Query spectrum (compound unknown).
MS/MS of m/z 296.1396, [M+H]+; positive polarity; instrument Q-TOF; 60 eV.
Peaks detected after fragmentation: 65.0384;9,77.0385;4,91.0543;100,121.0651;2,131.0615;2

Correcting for [M+H]+, the parent compound comes out at 296.1396 - 1.0073 = 295.1323 Da.
Taking C17H17N3O2 from the 24 candidates at 10 ppm (+0.8 ppm error, RDBE 11).
Fragments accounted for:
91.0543 C7H7+, loss of C10H11N3O2; benzyl/tropylium
77.0385 C6H5+, loss of C11H13N3O2; phenyl
65.0384 C5H5+, loss of C12H13N3O2
Structural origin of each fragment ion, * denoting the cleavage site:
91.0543 *Cc1ccccc1*
77.0385 *c1ccccc1*
Answer: C17H17N3O2, COc1ccccc1CNC(=O)Cn1ncc2ccccc21
